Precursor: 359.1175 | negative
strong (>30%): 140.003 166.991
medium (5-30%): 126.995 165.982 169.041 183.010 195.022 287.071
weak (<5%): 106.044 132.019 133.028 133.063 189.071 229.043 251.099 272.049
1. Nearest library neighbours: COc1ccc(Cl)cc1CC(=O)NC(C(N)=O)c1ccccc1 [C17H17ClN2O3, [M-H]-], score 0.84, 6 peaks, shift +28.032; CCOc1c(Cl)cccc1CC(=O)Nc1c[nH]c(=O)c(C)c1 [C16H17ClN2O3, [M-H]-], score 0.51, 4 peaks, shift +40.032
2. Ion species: [M-H]-
3. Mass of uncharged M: 360.1241
4. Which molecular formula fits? C19H21ClN2O3
5. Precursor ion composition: C19H20ClN2O3-
6. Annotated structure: CCOc1c(Cl)cccc1CC(=O)NC(C)(C(N)=O)c1ccccc1
7. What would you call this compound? 2-[2-(3-chloro-2-ethoxyphenyl)acetamido]-2-phenylpropanamide
8. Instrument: Bruker timsTOF Pro 2
9. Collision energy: 40 eV
10. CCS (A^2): 182.6
